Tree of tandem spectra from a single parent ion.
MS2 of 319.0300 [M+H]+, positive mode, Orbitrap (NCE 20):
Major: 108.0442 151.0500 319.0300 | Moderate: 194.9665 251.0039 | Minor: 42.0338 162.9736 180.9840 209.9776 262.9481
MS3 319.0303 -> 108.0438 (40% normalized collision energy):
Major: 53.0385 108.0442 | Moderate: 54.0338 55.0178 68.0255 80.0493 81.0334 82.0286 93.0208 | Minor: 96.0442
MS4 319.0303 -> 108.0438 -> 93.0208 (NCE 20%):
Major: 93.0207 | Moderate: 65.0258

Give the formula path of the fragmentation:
C15H12ClN2O2S+ -(C9H6ClNOS)-> C6H6NO+ -(CH3)-> C5H3NO+
FORMULA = C15H11ClN2O2S
SMILES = CC(=NNC(=O)c1sc2ccccc2c1Cl)c1ccco1
